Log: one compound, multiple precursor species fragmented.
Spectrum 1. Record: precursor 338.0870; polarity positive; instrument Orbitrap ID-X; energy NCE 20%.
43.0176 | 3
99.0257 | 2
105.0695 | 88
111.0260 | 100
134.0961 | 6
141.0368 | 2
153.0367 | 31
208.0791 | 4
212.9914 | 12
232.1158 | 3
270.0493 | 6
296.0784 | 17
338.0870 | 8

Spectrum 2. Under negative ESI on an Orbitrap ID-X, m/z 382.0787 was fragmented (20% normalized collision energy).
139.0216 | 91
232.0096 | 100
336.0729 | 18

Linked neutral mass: 337.0797 from 338.0870 as [M+H]+, 337.0805 from 382.0787 as [M+HCOO]-
{"formula": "C16H19NO3S2", "fragments": "from the [M+HCOO]- precursor, 336.0729 C16H18NO3S2-", "smiles": "CC(=O)c1ccc(CCNS(=O)(=O)CCc2ccccc2)s1"}
